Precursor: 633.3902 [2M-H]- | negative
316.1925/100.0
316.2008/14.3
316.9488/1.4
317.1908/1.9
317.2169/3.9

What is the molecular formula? C19H27NO3
What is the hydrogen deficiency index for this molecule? 7
Which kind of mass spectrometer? Bruker timsTOF Pro 2
CE: 40 eV
CCS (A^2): 253.3
